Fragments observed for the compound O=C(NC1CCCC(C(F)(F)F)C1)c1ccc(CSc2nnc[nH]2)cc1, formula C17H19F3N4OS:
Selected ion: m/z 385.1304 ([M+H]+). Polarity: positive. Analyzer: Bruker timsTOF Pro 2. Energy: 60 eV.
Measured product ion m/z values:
77.039  5.5 = C6H5+
79.054  4.5 = C6H7+
90.047  7.5
91.054  44.1 = C7H7+
105.034  2.4 = C7H5O+
105.070  5.6
106.066  100.0 = C7H8N+
107.050  2.1 = C7H7O+
109.044  3.8 = C7H6F+
111.061  3.0 = C7H8F+
116.050  2.7 = C8H6N+
118.042  7.7
121.011  5.3 = C7H5S+
129.052  2.2 = C7H7F2+
131.067  2.2 = C7H9F2+
134.060  7.7 = C8H8NO+
149.006  11.8 = C8H5OS+
166.085  5.5 = C7H11F3N+
170.098  2.1
239.104  2.3
CCS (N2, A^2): 195.9
